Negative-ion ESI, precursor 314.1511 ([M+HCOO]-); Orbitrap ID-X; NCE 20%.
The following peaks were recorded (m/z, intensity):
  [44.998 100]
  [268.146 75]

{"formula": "C16H19N3O", "smiles": "OC1CCCCC1Nc1ccnc(-c2ccccc2)n1"}
